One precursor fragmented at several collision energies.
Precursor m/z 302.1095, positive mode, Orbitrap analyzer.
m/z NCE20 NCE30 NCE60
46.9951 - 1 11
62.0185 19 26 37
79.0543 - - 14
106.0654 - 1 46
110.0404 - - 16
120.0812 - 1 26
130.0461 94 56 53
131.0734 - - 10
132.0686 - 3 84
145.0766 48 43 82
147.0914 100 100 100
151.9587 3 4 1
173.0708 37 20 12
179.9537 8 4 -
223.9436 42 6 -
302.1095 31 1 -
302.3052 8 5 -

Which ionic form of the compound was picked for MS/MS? [M+H]+. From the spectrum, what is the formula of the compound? C16H13F2N3O. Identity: 1-(3,4-difluorophenyl)-3-(1-methyl-1H-indol-3-yl)urea. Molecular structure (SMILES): Cn1cc(NC(=O)Nc2ccc(F)c(F)c2)c2ccccc21.
